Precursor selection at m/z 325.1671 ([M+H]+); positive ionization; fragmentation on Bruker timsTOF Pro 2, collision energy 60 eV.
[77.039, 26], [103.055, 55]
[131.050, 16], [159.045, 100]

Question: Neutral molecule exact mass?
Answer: 324.1586
Question: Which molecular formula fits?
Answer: C18H20N4O2
Question: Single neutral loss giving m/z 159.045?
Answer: C8H14N4
Question: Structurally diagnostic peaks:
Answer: 77.039 = phenyl
Question: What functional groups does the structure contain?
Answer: amide, benzene ring, piperidine, furan
Question: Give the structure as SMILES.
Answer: Cc1oc2ccccc2c1C(=O)N1CCCC(Cn2cncn2)C1
